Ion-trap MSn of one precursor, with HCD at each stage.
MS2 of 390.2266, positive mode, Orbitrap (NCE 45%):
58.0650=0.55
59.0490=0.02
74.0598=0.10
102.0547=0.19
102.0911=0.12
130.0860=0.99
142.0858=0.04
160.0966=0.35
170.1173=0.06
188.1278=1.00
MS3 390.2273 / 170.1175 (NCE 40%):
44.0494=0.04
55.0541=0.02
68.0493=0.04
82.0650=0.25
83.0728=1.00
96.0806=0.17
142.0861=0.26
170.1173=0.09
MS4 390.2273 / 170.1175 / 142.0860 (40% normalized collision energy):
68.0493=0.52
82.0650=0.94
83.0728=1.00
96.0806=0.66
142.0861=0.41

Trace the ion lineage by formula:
C22H32NO5+, minus C13H16O3 gives C9H16NO2+, minus C2H4 gives C7H12NO2+
PRECURSOR_TYPE: [M]+
Formula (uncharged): C22H32NO5+
Which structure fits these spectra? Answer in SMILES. CCOC(=O)C[N+]1(C)CCC(OC(=O)C(O)(c2ccccc2)C2CCCC2)C1
Name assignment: Sofpironium
